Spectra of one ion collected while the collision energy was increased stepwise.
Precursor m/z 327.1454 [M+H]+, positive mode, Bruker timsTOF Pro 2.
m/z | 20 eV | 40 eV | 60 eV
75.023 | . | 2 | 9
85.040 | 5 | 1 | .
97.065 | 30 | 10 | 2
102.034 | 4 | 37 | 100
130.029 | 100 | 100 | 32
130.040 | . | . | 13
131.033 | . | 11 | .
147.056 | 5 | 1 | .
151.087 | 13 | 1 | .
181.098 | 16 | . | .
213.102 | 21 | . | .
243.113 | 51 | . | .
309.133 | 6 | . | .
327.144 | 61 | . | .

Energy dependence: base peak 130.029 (C8H4NO+) at low CE -> 102.034 (C7H4N+) at high CE.
Q: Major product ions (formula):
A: 243.113 C14H15N2O2+; 213.102 C13H13N2O+; 181.098 C9H13N2O2+; 151.087 C8H11N2O+; 130.029 C8H4NO+; 102.034 C7H4N+; 97.065 C6H9O+
Q: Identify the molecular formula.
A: C17H18N4O3
Q: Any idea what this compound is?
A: 3-cyano-N-[(3-methyl-1,2,4-oxadiazol-5-yl)(oxan-4-yl)methyl]benzamide
Q: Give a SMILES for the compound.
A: Cc1noc(C(NC(=O)c2cccc(C#N)c2)C2CCOCC2)n1
